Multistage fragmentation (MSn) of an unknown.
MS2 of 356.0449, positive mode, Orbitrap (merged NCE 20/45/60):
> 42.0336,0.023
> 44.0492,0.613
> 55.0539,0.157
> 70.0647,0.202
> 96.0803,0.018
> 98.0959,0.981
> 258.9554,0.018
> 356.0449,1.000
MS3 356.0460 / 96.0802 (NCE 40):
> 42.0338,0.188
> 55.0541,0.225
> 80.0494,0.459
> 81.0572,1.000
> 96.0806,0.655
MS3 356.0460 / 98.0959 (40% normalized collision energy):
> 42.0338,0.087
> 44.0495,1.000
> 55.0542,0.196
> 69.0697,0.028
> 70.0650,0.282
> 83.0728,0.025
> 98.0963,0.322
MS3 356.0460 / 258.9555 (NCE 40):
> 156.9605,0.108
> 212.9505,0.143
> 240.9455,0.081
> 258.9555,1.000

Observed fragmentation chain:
C16H16Cl2NO4+, minus C10H6Cl2O4 gives C6H10N+
C16H16Cl2NO4+, minus C10H4Cl2O4 gives C6H12N+
C16H16Cl2NO4+, minus C6H11N gives C10H5Cl2O4+
Adduct	[M+H]+
Formula	C16H15Cl2NO4
Smiles	CN1CCC(OC(=O)c2cc3cc(Cl)cc(Cl)c3oc2=O)CC1
Name	6,8-Dichloro-2-oxo-2H-chromene-3-carboxylic acid 1-methyl-piperidin-4-yl ester
